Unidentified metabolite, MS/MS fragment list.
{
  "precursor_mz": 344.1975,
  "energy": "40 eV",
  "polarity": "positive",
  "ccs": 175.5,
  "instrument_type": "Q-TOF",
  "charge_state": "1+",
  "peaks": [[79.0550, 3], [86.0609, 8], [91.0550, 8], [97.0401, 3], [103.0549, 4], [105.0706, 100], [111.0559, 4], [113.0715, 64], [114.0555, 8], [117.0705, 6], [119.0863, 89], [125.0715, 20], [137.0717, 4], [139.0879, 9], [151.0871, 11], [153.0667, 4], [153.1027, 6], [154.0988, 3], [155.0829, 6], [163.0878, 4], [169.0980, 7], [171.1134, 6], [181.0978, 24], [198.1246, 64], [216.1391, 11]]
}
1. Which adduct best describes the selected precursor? [M+H]+
2. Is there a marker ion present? 91.0550 = benzyl/tropylium
3. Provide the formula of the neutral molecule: C19H25N3O3
4. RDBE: 9
5. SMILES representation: CCn1cc(OC2COCC2NC(=O)CCc2ccccc2C)cn1
